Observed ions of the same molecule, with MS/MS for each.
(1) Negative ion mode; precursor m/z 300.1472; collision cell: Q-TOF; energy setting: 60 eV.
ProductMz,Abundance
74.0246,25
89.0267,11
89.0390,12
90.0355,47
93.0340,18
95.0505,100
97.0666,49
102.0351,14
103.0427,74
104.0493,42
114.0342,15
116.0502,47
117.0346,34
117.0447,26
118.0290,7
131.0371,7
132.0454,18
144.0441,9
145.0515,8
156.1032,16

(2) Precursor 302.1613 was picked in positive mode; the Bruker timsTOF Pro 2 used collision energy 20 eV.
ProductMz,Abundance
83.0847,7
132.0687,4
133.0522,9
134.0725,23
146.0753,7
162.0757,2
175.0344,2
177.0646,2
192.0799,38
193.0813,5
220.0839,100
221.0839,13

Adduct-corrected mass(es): 301.1545 from 300.1472 as [M-H]-, 301.1540 from 302.1613 as [M+H]+.
formula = C15H19N5O2
fragments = from the [M-H]- precursor, 116.0502 C8H6N-, 103.0427 C7H5N-, 97.0666 C6H9O-, 95.0505 C6H7O-, 90.0355 C6H4N-
smiles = O=C(COC1CCCCC1)Nc1cccc(-c2nnn[nH]2)c1
